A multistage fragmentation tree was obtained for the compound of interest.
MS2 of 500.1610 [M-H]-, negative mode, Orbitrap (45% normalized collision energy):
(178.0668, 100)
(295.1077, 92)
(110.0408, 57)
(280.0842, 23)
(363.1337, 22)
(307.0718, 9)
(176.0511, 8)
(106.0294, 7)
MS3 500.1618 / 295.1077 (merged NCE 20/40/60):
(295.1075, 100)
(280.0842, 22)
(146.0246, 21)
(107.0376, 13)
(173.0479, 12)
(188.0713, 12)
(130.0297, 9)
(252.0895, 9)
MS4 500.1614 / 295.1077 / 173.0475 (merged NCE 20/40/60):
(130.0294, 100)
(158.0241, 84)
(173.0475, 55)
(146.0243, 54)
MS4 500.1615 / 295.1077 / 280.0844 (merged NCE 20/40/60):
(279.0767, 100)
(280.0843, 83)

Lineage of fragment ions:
C28H23FN3O5-, minus C11H8FNO2 gives C17H15N2O3-, minus C7H8NO gives C10H7NO2-
C28H23FN3O5-, minus C11H8FNO2 gives C17H15N2O3-, minus CH3 gives C16H12N2O3-
Formula	C28H24FN3O5
Class	Organooxygen compounds / Ethers
Smiles	c1cc(NC(=O)C2(C(=O)Nc3ccc(Oc4ccnc5cc(OC)c(OC)cc45)cc3)CC2)ccc1F
Name	Cabozantinib
